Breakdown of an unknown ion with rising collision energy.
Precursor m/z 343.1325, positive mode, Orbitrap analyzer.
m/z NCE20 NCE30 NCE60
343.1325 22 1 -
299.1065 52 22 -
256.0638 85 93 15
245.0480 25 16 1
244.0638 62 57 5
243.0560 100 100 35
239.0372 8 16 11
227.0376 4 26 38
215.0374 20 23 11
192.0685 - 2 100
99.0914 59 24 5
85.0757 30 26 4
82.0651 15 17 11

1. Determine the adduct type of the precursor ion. [M+H]+
2. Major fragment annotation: 299.1065 C16H16ClN4+; 256.0638 C14H11ClN3+; 244.0638 C13H11ClN3+; 239.0372 C14H8ClN2+; 227.0376 C13H8ClN2+; 215.0374 C12H8ClN2+; 192.0685 C13H8N2+; 99.0914 C5H11N2+
3. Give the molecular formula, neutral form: C18H19ClN4O
4. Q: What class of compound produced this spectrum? Benzodiazepines / Dibenzodiazepines
5. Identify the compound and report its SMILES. N1(C2=Nc3cc(Cl)ccc3Nc3ccccc32)CC[N+](C)([O-])CC1
6. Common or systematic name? Clozapine N-oxide
